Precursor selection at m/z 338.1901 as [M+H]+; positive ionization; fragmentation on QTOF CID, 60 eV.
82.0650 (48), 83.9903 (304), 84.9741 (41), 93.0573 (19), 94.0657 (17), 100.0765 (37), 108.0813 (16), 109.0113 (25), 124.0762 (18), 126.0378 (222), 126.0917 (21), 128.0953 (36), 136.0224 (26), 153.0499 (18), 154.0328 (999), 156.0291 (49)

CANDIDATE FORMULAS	C17H27N3O2S (+1.3 ppm), C14H26ClF2N5 (-4.9 ppm), C17H24FN3O3 (+7.9 ppm), C13H23N9S (+9.2 ppm); 28 CHNOPSFCl formulas within 10 ppm
FORMULA	C17H27N3O2S
DIAGNOSTIC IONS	100.0765 = methylene-morpholinium
GROUPS	amide; tertiary amine; morpholine; pyrrolidine; thiazole
SMILES	CCC1CN(C(=O)c2csc(C(C)C)n2)CC1N1CCOCC1
